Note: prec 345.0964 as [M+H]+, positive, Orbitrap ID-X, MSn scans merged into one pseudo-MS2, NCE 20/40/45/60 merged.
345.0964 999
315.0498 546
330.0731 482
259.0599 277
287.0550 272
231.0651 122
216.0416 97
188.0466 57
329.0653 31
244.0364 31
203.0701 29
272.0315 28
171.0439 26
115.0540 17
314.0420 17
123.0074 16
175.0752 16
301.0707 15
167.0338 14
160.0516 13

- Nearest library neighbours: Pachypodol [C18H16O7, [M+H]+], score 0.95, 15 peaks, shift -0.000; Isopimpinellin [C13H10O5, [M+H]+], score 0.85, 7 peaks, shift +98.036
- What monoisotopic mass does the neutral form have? 344.0896
- Molecular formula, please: C18H16O7
- Fragmentation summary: 330.0731 C17H14O7+; 329.0653 C17H13O7+; 315.0498 C16H11O7+; 287.0550 C15H11O6+; 188.0466 C11H8O3+
- Determine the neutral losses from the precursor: CH3 (a methyl radical) to 330.0731
- Biosynthetic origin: Shikimates and Phenylpropanoids; Flavonoids; Flavonols
- Inferred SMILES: COc1cc(O)c2c(=O)c(OC)c(-c3ccc(OC)c(O)c3)oc2c1
- Proposed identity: Ayanin
- Source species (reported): Melicope semecarpifolia, Kaempferia parviflora, Heliotropium chenopodiaceum and 4 more
